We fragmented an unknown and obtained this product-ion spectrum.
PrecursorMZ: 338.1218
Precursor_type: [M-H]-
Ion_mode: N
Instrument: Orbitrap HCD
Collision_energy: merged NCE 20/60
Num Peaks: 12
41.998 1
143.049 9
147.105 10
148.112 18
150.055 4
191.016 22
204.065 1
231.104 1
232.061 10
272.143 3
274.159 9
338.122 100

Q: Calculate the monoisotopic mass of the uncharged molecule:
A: 339.1293
Q: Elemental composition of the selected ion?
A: C20H20NO2S-
Q: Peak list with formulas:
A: 191.016 C10H7O2S-, 148.112 C10H14N-, 147.105 C10H13N-
Q: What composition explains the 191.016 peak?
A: C10H7O2S-
Q: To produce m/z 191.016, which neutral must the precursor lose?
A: C10H13N
Q: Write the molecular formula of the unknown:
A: C20H21NO2S
Q: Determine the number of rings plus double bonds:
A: 11
Q: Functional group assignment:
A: aniline nitrogen; sulfonamide; benzene ring
Q: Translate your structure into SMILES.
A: CCCCc1ccc(NS(=O)(=O)c2cccc3ccccc23)cc1
